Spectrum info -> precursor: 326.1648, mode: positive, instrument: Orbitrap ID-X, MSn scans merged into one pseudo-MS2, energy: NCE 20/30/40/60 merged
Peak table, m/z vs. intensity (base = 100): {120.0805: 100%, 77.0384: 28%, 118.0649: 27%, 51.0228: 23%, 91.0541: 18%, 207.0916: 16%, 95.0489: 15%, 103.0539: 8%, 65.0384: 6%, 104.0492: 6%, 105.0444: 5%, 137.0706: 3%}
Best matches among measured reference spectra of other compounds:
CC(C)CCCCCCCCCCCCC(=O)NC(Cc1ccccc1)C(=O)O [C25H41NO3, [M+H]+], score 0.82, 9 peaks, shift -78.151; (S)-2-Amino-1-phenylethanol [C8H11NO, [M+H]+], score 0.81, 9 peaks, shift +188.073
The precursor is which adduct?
[M+H]+
Monoisotopic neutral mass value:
325.1579
Which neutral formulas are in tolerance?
C22H19N3 (-1.2 ppm), C13H25ClFN3O3 (+2.1 ppm), C11H24FN5O3S (-2.7 ppm), C12H28N3O3PS (-4.2 ppm); 17 CHNOPSFCl formulas within 5 ppm
Which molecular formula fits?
C22H19N3
Marker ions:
91.0541 = benzyl/tropylium; 77.0384 = phenyl
Connectivity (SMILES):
N#Cc1ccc(C2N(c3ccccc3)CCN2c2ccccc2)cc1
